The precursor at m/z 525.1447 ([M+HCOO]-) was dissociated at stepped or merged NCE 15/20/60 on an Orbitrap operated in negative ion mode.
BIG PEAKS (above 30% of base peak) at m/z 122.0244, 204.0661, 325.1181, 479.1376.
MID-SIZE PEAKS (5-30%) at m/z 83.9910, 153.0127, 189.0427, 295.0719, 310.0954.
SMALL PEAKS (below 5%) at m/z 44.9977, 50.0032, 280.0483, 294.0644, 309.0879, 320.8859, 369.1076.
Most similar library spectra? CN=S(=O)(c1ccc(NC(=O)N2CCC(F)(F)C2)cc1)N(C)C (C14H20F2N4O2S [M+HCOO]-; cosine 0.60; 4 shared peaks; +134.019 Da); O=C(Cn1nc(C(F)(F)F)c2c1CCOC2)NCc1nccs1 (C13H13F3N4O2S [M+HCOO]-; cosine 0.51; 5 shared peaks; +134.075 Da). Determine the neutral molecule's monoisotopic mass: 480.1467. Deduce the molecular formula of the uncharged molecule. C24H24N4O5S. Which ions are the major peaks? 479.1376 C24H23N4O5S-; 309.0879 C17H13N2O4-; 153.0127 C6H5N2OS-; 83.9910 C3H2NS-. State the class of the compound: Ethers. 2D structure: COc1cc(Oc2ccnc3cc(OC)c(OC)cc23)ccc1NC(=O)NC(C)c1nccs1.
